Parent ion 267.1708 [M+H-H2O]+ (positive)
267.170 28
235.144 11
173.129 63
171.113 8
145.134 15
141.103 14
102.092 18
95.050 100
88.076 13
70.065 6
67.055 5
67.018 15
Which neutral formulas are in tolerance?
C14H24N2O4 (+1.7 ppm), C11H25FN2O5 (-2.3 ppm), C15H25FN2S (+6.5 ppm), C14H27ClF2O (+7.9 ppm), C13H27F2O2P (+8.5 ppm); 13 CHNOPSFCl formulas within 10 ppm
What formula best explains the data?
C14H24N2O4
The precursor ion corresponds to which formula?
C14H23N2O3+
Peak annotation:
173.129 C8H17N2O2+, 145.134 C7H17N2O+, 102.092 C5H12NO+, 95.050 C6H7O+, 67.018 C4H3O+
Structure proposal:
COCCN1CCCN(C(=O)CC2(O)CCC2)CC1=O
Compound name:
4-[2-(1-hydroxycyclobutyl)acetyl]-1-(2-methoxyethyl)-1,4-diazepan-2-one
Which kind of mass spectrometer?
Bruker timsTOF Pro 2
Which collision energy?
stepped 20/40/60 eV
CCS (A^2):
158.7
